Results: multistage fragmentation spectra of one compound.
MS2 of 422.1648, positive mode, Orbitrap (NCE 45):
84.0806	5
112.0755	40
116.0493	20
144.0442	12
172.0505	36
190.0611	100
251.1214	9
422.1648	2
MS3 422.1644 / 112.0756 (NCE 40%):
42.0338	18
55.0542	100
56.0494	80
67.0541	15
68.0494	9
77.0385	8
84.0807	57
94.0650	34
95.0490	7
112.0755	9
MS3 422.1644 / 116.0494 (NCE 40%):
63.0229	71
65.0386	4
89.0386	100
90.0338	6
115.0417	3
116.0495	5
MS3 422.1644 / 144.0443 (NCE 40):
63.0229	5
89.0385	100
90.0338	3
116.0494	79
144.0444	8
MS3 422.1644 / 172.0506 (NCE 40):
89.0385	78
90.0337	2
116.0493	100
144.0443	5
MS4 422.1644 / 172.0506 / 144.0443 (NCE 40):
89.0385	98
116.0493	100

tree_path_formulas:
C22H24N5O2S+, minus C16H14N4OS gives C6H10NO+
C22H24N5O2S+, minus C14H18N4O2S gives C8H6N+
C22H24N5O2S+, minus C13H18N4OS gives C9H6NO+
C22H24N5O2S+, minus C13H18N2OS gives C9H6N3O+, minus N2 gives C9H6NO+
Question: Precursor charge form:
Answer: [M+H]+
Question: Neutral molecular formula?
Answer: C22H23N5O2S
Question: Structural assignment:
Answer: CSc1cccc(NC(=O)C2CCN(C(=O)c3cc(-c4ccncc4)n[nH]3)CC2)c1
Question: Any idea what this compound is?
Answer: N-[3-(METHYLSULFANYL)PHENYL]-1-[5-(PYRIDIN-4-YL)-1H-PYRAZOLE-3-CARBONYL]PIPERIDINE-4-CARBOXAMIDE
